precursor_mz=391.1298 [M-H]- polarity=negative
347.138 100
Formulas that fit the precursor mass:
C22H20N2O5 (-0.4 ppm), C14H30ClO8P (+1.0 ppm), C15H25F5N2S2 (-2.2 ppm); 73 CHNOPSFCl formulas within 5 ppm
So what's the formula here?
C22H20N2O5
What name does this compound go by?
7-Ethyl-10-hydroxycamptothecin
Please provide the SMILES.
CCc1c2c(nc3ccc(O)cc13)-c1cc3c(c(=O)n1C2)COC(=O)C3(O)CC
Instrument:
Orbitrap ID-X
Energy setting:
NCE 20
